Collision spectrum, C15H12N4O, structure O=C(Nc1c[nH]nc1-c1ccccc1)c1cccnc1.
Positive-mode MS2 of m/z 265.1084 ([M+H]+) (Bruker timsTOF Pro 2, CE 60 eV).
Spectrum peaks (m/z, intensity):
77.0392 = 261, 78.0345 = 984, 79.0427 = 999, 80.0499 = 717, 104.0508 = 350, 115.0552 = 434, 116.0510 = 224, 139.0552 = 142, 165.0707 = 232, 166.0657 = 148, 190.0670 = 165, 192.0713 = 177
